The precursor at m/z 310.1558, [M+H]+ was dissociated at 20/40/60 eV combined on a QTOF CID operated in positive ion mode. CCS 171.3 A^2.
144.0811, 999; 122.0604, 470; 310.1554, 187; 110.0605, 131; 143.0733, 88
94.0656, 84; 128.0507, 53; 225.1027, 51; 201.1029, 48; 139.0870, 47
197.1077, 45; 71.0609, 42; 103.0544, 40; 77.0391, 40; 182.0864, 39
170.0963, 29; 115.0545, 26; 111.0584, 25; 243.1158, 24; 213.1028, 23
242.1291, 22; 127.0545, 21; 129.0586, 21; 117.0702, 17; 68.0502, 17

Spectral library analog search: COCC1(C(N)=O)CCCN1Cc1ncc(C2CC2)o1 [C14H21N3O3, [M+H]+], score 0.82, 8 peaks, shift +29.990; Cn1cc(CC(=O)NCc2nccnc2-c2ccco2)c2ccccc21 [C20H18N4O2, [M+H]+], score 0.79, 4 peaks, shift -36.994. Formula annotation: C18H19N3O2. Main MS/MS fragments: 144.0811 C10H10N+, 143.0733 C10H9N+, 122.0604 C7H8NO+, 110.0605 C6H8NO+, 94.0656 C6H8N+. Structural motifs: amide, benzene ring, indole. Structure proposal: c1cccc2c(CC(=O)NCc3cnc(C4CC4)o3)cn(C)c12.
